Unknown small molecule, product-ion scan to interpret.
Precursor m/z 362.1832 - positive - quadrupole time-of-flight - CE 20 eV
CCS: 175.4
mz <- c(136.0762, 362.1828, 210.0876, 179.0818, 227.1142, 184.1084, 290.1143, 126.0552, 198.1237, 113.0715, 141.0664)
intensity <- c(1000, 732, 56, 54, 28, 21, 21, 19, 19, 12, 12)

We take [M+H]+, so the intact neutral weighs 362.1832 - 1.0073 = 361.1759 Da.
formula_candidates=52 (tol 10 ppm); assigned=C17H23N5O4; error=+2.5 ppm; rdbe=9
Working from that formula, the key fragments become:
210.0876 C9H12N3O3+, loss of C8H12N2O
179.0818 C9H11N2O2+, loss of C8H13N3O2
136.0762 C8H10NO+, loss of C9H14N4O3
Q: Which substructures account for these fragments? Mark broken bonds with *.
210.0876 *C(=O)N1CC(C)OC(c2nc(C)no2)C1
179.0818 *C(=O)NCCc1ccnc(OC)c1
136.0762 *CCc1ccnc(OC)c1
Formula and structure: C17H23N5O4; Cc1noc(C2CN(C(=O)NCCc3ccnc(OC)c3)CC(C)O2)n1
